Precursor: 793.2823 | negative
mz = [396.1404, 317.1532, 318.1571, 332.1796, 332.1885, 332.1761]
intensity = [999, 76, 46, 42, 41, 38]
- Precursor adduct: [2M-H]-
- Formula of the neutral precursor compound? C21H23N3O3S
- Instrument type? Bruker timsTOF Pro 2
- Collision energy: stepped 20/40/60 eV
- Collision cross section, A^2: 269.4
